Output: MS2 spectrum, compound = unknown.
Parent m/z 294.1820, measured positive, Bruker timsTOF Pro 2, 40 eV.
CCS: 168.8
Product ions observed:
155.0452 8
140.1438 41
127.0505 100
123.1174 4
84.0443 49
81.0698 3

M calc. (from [M+H]+): 294.1820 - 1.0073 = 293.1747 Da
14 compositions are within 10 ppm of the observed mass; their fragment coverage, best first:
C15H23N3O3 +2.7 ppm, 100%
C10H24ClN7O +5.6 ppm, 100%
C9H24N7O2P +6.2 ppm, 100%
C13H28NO4P -3.0 ppm, 96%
Fragment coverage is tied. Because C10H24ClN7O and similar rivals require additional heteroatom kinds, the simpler C15H23N3O3 is chosen (+2.7 ppm; RDBE 6).
Proposed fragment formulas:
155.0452 C6H7N2O3+, loss of C9H17N
140.1438 C9H18N+, loss of C6H6N2O3
127.0505 C5H7N2O2+, loss of C10H17NO
123.1174 C9H15+, loss of C6H9N3O3
84.0443 C4H6NO+, loss of C11H18N2O2
Give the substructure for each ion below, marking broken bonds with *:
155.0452 *C(=O)CN1CCC(=O)NC1=O
140.1438 *N1CC(C)(C)C2CCCC21
127.0505 *CN1CCC(=O)NC1=O
123.1174 *CC(C)(C)C1CCCC1*
Taken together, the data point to CC1(C)CN(C(=O)CN2CCC(=O)NC2=O)C2CCCC21 (C15H23N3O3).
